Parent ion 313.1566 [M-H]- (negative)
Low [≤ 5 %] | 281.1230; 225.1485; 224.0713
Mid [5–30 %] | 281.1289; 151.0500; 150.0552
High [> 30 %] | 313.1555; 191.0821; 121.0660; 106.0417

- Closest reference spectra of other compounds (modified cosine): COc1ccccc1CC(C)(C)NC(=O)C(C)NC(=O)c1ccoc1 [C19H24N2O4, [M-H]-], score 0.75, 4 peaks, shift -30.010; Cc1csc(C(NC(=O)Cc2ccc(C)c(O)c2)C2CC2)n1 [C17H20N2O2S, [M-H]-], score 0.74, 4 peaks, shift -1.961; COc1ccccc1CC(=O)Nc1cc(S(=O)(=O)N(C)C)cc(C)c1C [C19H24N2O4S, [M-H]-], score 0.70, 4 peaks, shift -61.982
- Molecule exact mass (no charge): 314.1630
- Formula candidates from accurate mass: C18H22N2O3 (+2.7 ppm), C16H24F2N2S (+3.3 ppm), C13H23ClN6O (+5.4 ppm), C15H26N2O3S (-8.1 ppm), C18H25ClF2 (+8.2 ppm); 35 CHNOPSFCl formulas within 10 ppm
- What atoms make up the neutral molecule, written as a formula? C18H22N2O3
- Assigned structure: COc1ccccc1CC(C)(C)NC(=O)c1ccc(=O)n(C)c1
- Which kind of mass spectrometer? Bruker timsTOF Pro 2
- CE: 20 eV
- Collision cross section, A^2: 180.5
